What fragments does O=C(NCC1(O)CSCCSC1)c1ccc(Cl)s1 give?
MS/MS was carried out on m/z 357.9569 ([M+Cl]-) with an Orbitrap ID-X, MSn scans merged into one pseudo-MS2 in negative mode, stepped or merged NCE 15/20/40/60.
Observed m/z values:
Mass	Abundance	assignment
321.9801	1.00	C11H13ClNO2S3-
357.9570	0.83
116.9570	0.48	C4H2ClS-
41.9983	0.40	CNO-
204.0155	0.36	C7H10NO2S2-
261.9764	0.32	C9H9ClNO2S2-
80.9803	0.29	C4HS-
58.9958	0.23	C2H3S-
303.9692	0.16	C11H11ClNOS3-
98.0246	0.14	C4H4NO2-
215.9889	0.10	C8H7ClNO2S-
213.9733	0.08	C8H5ClNO2S-
